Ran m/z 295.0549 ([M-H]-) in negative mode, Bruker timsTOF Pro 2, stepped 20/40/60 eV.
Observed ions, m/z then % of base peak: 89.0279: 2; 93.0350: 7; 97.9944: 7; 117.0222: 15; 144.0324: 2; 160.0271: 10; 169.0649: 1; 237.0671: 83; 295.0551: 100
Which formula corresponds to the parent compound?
C16H12N2O2S
Can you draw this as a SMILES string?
O=C(Nc1nccs1)c1ccc(Oc2ccccc2)cc1
Chemical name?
4-phenoxy-N-(1,3-thiazol-2-yl)benzamide
